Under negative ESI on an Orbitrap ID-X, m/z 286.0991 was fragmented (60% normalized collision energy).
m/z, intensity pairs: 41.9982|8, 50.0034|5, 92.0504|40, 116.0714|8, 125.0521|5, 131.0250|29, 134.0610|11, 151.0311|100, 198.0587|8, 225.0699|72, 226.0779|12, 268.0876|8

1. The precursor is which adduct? [M-H]-
2. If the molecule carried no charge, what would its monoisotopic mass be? 287.1070
3. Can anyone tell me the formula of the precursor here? C15H13FN3O2-
4. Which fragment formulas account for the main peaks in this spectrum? 151.0311 C7H4FN2O-, 131.0250 C7H3N2O-, 92.0504 C6H6N-
5. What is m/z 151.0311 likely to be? C7H4FN2O-
6. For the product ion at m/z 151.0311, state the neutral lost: C8H9NO
7. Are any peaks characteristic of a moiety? 41.9982 = cyanate
8. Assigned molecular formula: C15H14FN3O2
9. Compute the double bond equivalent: 10
10. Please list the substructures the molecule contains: amide, aniline nitrogen, benzene ring, aryl fluoride
11. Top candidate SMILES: CC(=O)Nc1ccc(C(=O)Nc2ccc(F)cc2N)cc1
